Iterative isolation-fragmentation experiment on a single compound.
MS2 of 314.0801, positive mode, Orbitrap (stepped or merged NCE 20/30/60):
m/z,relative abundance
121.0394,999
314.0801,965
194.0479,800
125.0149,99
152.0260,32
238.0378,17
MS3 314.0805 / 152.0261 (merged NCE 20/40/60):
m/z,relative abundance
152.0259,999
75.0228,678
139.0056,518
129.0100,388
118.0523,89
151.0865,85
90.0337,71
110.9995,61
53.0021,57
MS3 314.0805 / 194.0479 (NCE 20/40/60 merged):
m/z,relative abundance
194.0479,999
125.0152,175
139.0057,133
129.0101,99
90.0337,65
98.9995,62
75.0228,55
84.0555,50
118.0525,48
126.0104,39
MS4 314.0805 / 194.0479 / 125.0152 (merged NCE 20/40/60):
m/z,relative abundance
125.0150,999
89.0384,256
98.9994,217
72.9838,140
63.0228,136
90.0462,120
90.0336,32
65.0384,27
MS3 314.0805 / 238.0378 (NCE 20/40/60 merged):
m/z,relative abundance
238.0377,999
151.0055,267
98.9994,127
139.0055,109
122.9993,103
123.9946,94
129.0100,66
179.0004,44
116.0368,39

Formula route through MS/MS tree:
C15H13ClN5O+, minus C6H4N2O gives C9H9ClN3+
adduct	[M+H]+
formula	C15H12ClN5O
smiles	Cc1nc(C(=O)Nc2cccnc2)nn1-c1cccc(Cl)c1
